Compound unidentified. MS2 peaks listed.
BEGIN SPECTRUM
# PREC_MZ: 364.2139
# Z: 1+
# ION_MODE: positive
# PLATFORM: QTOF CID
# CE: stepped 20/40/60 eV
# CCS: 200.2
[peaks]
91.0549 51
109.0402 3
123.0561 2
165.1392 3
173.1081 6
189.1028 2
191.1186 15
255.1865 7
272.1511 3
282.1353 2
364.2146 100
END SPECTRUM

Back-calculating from [M+H]+, 364.2139 - 1.0073 yields a neutral mass of 363.2066 Da.
Tolerance 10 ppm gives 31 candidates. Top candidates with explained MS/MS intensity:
C18H26FN5O2 -1.2 ppm, 98%
C21H25N5O +2.0 ppm, 100%
C19H30N3O2P -2.6 ppm, 94%
C18H29N5OS -7.3 ppm, 98%
Fragments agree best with C21H25N5O, which has 12 rings plus double bonds and a +2.0 ppm error.
Peak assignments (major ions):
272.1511 C14H18N5O+, loss of toluene (C7H8)
191.1186 C11H15N2O+, loss of C10H11N3
173.1081 C11H13N2+, loss of C10H13N3O
109.0402 C5H5N2O+, loss of C16H21N3
91.0549 C7H7+, loss of C14H19N5O; benzyl/tropylium
Spectrum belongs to N-(1-benzyl-1H-pyrazol-4-yl)-3-cyclohexyl-1-methyl-1H-pyrazole-4-carboxamide (C21H25N5O); structure given as Cn1cc(C(=O)Nc2cnn(Cc3ccccc3)c2)c(C2CCCCC2)n1.
